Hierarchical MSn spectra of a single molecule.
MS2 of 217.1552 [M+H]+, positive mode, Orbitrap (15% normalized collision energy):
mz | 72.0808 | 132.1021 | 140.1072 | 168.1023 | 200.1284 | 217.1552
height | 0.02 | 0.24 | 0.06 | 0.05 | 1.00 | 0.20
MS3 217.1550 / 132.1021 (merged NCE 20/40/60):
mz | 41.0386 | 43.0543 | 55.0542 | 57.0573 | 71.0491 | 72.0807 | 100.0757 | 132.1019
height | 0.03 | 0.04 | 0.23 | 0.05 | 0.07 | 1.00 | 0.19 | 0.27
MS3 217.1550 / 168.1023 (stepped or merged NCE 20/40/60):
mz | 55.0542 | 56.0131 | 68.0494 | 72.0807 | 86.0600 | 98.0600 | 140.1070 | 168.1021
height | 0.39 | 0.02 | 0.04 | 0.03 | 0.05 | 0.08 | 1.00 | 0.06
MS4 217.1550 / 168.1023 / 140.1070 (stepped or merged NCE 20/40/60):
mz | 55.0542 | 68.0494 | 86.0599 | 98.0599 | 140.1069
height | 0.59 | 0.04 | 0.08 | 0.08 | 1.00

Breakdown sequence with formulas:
C10H21N2O3+, minus C4H7NO gives C6H14NO2+
C10H21N2O3+, minus CH7NO gives C9H14NO2+, minus CO gives C8H14NO+
Question: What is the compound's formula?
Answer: C10H20N2O3
Question: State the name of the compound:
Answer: methyl 3-(4-aminobutanamido)-2,2-dimethylpropanoate
Question: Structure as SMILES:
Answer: COC(=O)C(C)(C)CNC(=O)CCCN
